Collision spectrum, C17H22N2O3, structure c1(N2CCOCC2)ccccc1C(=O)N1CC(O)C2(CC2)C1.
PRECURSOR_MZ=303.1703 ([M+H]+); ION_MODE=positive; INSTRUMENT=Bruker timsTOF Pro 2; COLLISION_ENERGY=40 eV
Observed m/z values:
190.0871 / 506; 172.0765 / 150; 160.0762 / 693; 146.0606 / 351; 144.0816 / 1000;
132.0817 / 426; 118.0664 / 126; 117.0707 / 111; 117.0578 / 125; 115.0553 / 98;
105.0346 / 300; 91.0553 / 96
